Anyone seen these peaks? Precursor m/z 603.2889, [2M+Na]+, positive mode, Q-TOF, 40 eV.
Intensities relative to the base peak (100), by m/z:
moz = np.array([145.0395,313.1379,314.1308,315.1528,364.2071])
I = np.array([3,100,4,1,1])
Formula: C13H18N6O2. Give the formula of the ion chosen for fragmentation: C26H36N12NaO4+. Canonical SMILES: CCc1cc(C(=O)N2CC(OC)CC2c2ncn[nH]2)[nH]n1.
